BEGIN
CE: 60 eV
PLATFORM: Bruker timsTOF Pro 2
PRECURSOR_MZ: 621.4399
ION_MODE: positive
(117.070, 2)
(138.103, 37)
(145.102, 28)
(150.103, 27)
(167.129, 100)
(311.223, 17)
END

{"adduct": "[2M+H]+", "formula": "C19H26N4", "precursor_ion": "C38H53N8+", "fragments": "311.223 C19H27N4+, 167.129 C8H15N4+, 150.103 C8H12N3+, 145.102 C11H13+, 138.103 C7H12N3+", "smiles": "c1ccc2c(c1)CCCCC2NCc1nnc2n1CCCCC2", "name": "N-({5H,6H,7H,8H,9H-[1,2,4]triazolo[4,3-a]azepin-3-yl}methyl)-6,7,8,9-tetrahydro-5H-benzo[7]annulen-5-amine"}
